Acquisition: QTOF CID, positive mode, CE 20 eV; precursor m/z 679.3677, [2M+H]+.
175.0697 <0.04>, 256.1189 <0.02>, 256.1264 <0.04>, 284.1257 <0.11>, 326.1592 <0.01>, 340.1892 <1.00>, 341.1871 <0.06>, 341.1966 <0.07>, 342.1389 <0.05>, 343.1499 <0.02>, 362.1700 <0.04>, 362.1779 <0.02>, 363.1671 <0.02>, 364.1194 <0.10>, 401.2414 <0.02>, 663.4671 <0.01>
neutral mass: 339.1808
formula: C17H21N7O
precursor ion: C34H43N14O2+
rdbe: 11
groups: amide, benzene ring, pyrazole
smiles: Cc1nn(C(C)(C)C)cc1C(=O)Nc1cccc(-n2nnnc2C)c1
